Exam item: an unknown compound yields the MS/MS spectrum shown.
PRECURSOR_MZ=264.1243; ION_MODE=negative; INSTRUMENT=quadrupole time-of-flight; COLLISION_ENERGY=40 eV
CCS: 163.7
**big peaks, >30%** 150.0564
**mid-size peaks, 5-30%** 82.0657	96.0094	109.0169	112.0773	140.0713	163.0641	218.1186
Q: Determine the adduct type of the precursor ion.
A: [M-H]-
Q: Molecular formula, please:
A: C14H19NO4
Q: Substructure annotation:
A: carboxylic acid; imide
Q: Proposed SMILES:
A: CC(C)CC(C(=O)O)N1C(=O)C2CC=CCC2C1=O
